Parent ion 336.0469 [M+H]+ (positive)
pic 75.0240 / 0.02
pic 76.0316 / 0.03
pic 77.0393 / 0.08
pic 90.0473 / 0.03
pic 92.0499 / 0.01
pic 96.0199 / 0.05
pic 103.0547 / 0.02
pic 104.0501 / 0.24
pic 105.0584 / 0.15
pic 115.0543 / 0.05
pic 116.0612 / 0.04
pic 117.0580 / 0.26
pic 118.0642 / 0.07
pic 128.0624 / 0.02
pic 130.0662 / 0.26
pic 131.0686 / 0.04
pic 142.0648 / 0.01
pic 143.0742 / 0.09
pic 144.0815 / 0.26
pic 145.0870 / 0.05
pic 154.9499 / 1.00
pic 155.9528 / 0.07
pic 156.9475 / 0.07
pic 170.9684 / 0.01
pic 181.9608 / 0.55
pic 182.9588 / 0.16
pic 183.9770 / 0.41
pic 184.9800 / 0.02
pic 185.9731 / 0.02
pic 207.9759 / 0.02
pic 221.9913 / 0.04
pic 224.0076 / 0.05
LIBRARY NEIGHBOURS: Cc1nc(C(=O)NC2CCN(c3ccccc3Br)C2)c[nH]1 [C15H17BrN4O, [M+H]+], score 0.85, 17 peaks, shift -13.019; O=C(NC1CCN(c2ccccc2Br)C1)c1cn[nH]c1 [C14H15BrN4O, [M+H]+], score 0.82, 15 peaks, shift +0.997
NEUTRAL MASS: 335.0382
FORMULA: C13H14BrN5O
SMILES: O=C(NC1CCN(c2ccccc2Br)C1)c1c[nH]nn1
INSTRUMENT: Bruker timsTOF Pro 2
COLLISION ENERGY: 60 eV
